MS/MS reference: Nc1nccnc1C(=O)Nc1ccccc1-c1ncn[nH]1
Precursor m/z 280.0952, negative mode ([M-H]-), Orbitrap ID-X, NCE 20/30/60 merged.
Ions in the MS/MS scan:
INTENSE (>30%)	117.0454, 144.0312, 159.0670 [C8H7N4-], 262.0842 [C13H8N7-], 280.0946 [C13H10N7O-]
MODERATE (5-30%)	185.0464 [C9H5N4O-], 220.0626
